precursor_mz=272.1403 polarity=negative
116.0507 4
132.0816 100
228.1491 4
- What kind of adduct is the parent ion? [M-H]-
- Proposed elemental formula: C15H19N3O2
- Putative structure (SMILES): c1nn(C)cc1CN(C)C(C(=O)O)c1ccccc1C
- Instrument: Orbitrap ID-X
- Collision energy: stepped or merged NCE 15/20/60
